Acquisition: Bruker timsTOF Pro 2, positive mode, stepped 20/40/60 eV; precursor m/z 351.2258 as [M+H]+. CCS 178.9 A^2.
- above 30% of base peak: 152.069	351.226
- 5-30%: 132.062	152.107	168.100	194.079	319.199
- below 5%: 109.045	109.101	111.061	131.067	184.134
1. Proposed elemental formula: C17H29F3N2O2
2. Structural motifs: methoxy, urea, pyrrolidine, trifluoromethyl
3. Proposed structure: COCCC1(CNC(=O)N2CCC(C(F)(F)F)C2(C)C)CCCC1
